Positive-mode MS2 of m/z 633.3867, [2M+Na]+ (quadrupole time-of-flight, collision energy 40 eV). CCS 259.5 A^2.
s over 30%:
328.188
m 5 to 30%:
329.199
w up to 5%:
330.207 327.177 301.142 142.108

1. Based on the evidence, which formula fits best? C18H27NO3
2. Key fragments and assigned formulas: 328.188 C18H27NNaO3+
